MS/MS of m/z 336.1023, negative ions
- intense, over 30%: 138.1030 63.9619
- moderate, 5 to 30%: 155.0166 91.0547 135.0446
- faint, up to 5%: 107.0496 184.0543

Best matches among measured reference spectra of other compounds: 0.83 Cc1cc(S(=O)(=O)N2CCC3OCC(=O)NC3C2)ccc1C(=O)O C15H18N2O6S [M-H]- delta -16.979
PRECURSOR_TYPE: [M-H]-
Formula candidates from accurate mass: C15H19N3O4S (-0.2 ppm), C18H15F4NO (+1.8 ppm), C10H22F2NO7P (-1.8 ppm), C10H22F3N3O2S2 (-2.9 ppm), C16H15N7S (-4.1 ppm); 36 CHNOPSFCl formulas within 5 ppm
MolecularFormula: C15H19N3O4S
Predicted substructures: carboxylic acid; sulfonamide; benzene ring; pyrazole
Canonical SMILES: Cc1ccc(S(=O)(=O)Nc2cc(C(C)(C)C)[nH]n2)cc1C(=O)O
MS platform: Orbitrap ID-X
Collision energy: NCE 60
